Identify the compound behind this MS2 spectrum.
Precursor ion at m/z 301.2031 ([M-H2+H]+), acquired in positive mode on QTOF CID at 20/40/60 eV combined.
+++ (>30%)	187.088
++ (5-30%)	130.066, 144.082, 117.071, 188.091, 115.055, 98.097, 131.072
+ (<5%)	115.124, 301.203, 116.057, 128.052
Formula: C17H26N4O
Smiles: NCC1CCN(C(=O)NCC2Cc3ccccc3CN2)CC1
